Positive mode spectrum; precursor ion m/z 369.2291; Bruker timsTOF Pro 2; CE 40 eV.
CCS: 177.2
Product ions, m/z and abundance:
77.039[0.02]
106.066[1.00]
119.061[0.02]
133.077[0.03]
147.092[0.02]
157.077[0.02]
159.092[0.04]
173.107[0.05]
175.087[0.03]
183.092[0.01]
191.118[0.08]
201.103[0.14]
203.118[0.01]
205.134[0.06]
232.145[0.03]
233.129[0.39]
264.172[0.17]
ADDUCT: [M+H]+
NEUTRAL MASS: 368.2212
FORMULA: C21H28N4O2
RDBE: 10
SMILES: COCCn1nccc1C12CCC(C1)C2C(=O)N(C)CCc1ccncc1
